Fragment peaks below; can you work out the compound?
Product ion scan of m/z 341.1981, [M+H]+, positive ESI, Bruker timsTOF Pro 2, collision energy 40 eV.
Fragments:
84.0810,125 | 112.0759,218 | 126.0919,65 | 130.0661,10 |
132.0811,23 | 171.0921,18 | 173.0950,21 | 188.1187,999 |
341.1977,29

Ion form [M+H]+; neutral M computed as 341.1981 - 1.0073 = 340.1908.
Of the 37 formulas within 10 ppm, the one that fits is C19H24N4O2 (+2.6 ppm, RDBE 10).
Explained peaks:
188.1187 C11H14N3+, loss of C8H11NO2
126.0919 C7H12NO+, loss of C12H13N3O
112.0759 C6H10NO+, loss of C13H15N3O
84.0810 C5H10N+, loss of C14H15N3O2; tetrahydropyridinium (piperidine type)
Confirmed: CC(=O)N1CCC(C(=O)Nc2cc(-c3ccccc3C)nn2C)CC1 (C19H24N4O2).
